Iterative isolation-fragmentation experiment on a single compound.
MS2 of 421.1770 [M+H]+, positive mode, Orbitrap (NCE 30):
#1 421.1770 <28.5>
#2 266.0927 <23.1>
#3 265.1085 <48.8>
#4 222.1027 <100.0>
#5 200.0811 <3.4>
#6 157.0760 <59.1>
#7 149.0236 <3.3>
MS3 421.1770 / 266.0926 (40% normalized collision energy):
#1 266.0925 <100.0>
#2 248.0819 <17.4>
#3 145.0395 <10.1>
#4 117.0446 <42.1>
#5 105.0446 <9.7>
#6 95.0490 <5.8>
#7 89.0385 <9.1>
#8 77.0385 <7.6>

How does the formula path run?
C25H21N6O+, minus C12H11 gives C13H10N6O+
1. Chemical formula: C25H20N6O
2. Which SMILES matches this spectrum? Cn1cc(C=NNC(=O)c2nc(-c3ccccc3)n(-c3ccccc3)n2)c2ccccc21
3. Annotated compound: N'-[(1-methyl-1H-indol-3-yl)methylene]-1,5-diphenyl-1H-1,2,4-triazole-3-carbohydrazide
